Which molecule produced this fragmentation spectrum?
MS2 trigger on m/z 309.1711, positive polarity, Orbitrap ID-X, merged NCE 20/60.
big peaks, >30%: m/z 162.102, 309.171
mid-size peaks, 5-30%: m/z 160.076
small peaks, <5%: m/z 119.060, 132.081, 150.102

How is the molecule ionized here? [M+H]+
Elemental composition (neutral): C18H20N4O
Substructures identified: aniline nitrogen; pyridine; piperidine; pyrimidine
Give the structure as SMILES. O=c1cccc2n1CC1CC2CN(c2ncnc3c2CCC3)C1
